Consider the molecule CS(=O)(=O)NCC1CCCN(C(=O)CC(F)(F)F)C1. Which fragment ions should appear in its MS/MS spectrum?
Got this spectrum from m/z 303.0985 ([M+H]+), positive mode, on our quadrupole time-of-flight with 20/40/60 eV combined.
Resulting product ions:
strong (>30%): 303.0995
medium (5-30%): 285.0892 221.0905 208.0954 193.1014 98.0970 96.0814
weak (<5%): 222.0981 206.0796 154.0482 141.1028 111.0925 111.0060 94.0656 82.0661 81.0709 79.0552 70.0662
CCS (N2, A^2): 156.0
